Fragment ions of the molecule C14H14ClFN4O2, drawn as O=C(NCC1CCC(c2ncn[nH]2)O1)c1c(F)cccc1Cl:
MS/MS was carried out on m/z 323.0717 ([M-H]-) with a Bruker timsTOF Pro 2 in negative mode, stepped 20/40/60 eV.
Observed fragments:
108.0561 12 C5H6N3-
128.9906 7 C6H3ClF-
193.0729 100 C8H9N4O2-
323.0707 40 C14H13ClFN4O2-
CCS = 238.8
